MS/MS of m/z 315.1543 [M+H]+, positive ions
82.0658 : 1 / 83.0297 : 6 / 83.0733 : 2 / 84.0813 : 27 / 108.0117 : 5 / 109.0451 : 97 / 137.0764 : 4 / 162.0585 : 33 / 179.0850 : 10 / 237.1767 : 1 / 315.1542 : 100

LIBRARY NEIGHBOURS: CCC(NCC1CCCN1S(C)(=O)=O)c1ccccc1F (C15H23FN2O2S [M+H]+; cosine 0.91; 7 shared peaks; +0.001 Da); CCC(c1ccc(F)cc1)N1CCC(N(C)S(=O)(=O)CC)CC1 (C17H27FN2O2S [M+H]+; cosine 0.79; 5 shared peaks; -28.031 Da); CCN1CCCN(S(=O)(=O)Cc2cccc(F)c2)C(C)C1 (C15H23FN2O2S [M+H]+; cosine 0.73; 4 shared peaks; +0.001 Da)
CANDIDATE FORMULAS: C15H23FN2O2S (+1.9 ppm), C10H19ClN10 (-4.0 ppm), C17H21F3O2 (-7.5 ppm); 38 CHNOPSFCl formulas within 10 ppm
FORMULA: C15H23FN2O2S
SMILES: CC(Cc1ccccc1F)NCC1CCCN1S(C)(=O)=O
INSTRUMENT: Bruker timsTOF Pro 2
COLLISION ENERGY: stepped 20/40/60 eV
CCS: 168.3
